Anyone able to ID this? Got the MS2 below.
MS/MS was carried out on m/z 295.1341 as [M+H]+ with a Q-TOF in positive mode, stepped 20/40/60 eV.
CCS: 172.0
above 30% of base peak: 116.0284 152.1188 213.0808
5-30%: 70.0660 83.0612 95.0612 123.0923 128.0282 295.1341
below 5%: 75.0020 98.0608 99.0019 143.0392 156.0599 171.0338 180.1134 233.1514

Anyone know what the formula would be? C12H18N6OS. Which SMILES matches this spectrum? Cc1cnn(CC(C)NCC(=O)Nc2nnc(C)s2)c1.
